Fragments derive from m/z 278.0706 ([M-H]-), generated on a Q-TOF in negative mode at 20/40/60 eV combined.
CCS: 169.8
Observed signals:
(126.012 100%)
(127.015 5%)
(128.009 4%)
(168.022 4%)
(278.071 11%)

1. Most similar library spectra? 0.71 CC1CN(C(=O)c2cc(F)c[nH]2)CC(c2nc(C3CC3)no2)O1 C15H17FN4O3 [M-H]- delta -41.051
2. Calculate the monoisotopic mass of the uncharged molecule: 279.0775
3. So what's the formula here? C13H14ClN3O2
4. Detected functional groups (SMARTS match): amide, benzene ring, aryl chloride
5. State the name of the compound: N-(3-chlorophenyl)-4-(3-methyl-1,2,4-oxadiazol-5-yl)butanamide
6. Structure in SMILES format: Cc1noc(CCCC(=O)Nc2cccc(Cl)c2)n1
